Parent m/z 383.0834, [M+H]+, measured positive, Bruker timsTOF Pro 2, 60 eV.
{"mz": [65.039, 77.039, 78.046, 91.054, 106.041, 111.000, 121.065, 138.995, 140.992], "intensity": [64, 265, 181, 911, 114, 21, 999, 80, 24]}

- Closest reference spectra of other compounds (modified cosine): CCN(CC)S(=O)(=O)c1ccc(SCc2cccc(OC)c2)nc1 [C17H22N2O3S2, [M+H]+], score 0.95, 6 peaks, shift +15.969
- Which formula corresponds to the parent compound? C17H19ClN2O4S
- State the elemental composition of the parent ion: C17H20ClN2O4S+
- Write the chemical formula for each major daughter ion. 138.995 C7H4ClO+; 121.065 C8H9O+; 91.054 C7H7+; 78.046 C6H6+; 77.039 C6H5+; 65.039 C5H5+
- Structure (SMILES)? COc1cccc(CNC(=O)c2cc(S(=O)(=O)N(C)C)ccc2Cl)c1
